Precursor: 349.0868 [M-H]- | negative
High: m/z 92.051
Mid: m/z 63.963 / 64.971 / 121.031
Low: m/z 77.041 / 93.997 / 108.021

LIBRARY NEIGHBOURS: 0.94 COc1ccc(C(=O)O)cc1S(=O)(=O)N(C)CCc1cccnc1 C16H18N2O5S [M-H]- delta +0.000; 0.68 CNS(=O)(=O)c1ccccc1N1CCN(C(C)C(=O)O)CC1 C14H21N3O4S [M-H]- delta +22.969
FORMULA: C16H18N2O5S
FRAGMENTS: 121.031 C7H5O2-, 92.051 C6H6N-, 63.963 O2S-
SMILES: C(=O)(O)c1ccc(OC)c(S(=O)(=O)N(C)CCc2ccccn2)c1
INSTRUMENT: Bruker timsTOF Pro 2
COLLISION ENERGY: 60 eV
CCS: 178.5
